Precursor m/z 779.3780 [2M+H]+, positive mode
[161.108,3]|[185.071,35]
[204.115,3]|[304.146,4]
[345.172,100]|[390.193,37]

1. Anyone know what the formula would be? C22H23N5O2
2. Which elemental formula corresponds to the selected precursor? C44H47N10O4+
3. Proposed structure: Cc1cn(-c2ccccc2)nc1C(=O)Nc1ccc2c(c1)CN(CC(N)=O)CC2
4. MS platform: Bruker timsTOF Pro 2
5. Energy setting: 60 eV
6. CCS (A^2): 274.1
